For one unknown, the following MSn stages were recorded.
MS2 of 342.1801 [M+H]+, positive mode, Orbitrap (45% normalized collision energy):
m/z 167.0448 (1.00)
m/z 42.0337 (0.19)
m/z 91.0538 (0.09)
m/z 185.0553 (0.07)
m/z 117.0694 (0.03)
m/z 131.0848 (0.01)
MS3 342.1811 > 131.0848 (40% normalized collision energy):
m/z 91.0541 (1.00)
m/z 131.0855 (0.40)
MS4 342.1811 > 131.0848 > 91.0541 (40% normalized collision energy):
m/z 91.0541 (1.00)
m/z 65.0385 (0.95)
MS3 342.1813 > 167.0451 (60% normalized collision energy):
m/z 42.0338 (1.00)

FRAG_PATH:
C19H24N3O3+ -(C9H13N3O3)-> C10H11+ -(C3H4)-> C7H7+
C19H24N3O3+ -(C12H17N)-> C7H7N2O3+
Which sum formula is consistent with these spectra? C19H23N3O3. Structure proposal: COc1ncnc(OC)c1C(=O)N1CCC(Cc2ccccc2)CC1.
